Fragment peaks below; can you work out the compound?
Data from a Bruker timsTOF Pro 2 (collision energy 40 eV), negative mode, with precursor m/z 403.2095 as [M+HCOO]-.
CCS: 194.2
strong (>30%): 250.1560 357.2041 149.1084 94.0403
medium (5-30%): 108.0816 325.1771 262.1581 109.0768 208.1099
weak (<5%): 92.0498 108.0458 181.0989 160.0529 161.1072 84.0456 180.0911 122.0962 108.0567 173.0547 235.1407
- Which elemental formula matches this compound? C18H26N6O2
- What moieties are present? lactam; methoxy; aniline nitrogen; pyrazole
- Structure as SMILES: COCCN1C(=O)CC(CNc2cnccn2)C1c1cnn(C(C)C)c1
